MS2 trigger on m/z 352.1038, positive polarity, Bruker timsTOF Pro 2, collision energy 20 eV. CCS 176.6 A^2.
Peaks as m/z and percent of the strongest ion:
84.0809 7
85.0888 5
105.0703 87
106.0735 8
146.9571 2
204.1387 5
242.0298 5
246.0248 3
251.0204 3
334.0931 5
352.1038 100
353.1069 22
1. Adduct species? [M+H]+
2. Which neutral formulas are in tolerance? C17H21NO3S2 (+0.7 ppm), C12H22ClF3NO3P (-3.6 ppm), C9H22FN3O6S2 (+8.9 ppm); 92 CHNOPSFCl formulas within 10 ppm
3. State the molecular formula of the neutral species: C17H21NO3S2
4. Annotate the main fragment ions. 334.0931 C17H20NO2S2+; 242.0298 C10H12NO2S2+; 204.1387 C13H18NO+; 105.0703 C8H9+; 84.0809 C5H10N+
5. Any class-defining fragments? 84.0809 = tetrahydropyridinium (piperidine type)
6. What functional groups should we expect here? sulfonamide; benzene ring; piperidine; thiophene
7. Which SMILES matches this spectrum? Cc1ccccc1COC1CCN(S(=O)(=O)c2ccsc2)CC1
